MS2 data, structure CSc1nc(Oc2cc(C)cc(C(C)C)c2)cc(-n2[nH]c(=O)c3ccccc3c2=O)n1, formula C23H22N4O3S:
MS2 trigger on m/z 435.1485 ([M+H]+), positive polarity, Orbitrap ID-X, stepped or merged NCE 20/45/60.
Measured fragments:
strong (>30%): 206.0999 213.0296 435.1485 [C23H23N4O3S+]
medium (5-30%): 105.0698 [C8H9+] 130.0288 158.0237 164.0530 191.0764
